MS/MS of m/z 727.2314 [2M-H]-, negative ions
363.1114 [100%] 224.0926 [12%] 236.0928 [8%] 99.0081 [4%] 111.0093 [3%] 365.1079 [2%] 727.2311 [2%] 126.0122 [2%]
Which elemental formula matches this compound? C18H21ClN2O4. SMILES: O=C(O)C1CCC(NC(=O)C2CC(=O)N(c3ccccc3Cl)C2)CC1. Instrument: Bruker timsTOF Pro 2. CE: 20/40/60 eV combined. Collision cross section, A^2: 269.8.
